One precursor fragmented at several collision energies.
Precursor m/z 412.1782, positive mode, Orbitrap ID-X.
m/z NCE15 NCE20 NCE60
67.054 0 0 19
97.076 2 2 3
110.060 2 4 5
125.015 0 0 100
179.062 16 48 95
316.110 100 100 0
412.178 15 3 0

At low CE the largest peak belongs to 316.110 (C18H19ClNO2+); by high CE, 125.015 (C7H6Cl+) is largest.
By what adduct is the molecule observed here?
[M+H]+
Label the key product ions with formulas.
316.110 C18H19ClNO2+; 179.062 C11H12Cl+; 125.015 C7H6Cl+; 67.054 C5H7+
Best-fit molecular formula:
C23H26ClN3O2
Proposed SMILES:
Cc1cc(C)n(C(CNC(=O)C2(c3ccc(Cl)cc3)CCCC2)c2ccco2)n1
